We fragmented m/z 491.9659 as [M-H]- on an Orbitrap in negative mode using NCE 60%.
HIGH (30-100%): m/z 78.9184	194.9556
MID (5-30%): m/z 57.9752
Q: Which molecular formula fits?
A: C22H12BrN3O4S
Q: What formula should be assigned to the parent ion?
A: C22H11BrN3O4S-
Q: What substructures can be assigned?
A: lactam; imide; thioether; benzene ring; furan; aryl bromide
Q: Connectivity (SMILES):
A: N=C1SC(=Cc2ccc(-c3ccc4c(c3)C(=O)NC4=O)o2)C(=O)N1c1ccc(Br)cc1
Q: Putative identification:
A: Bioymifi
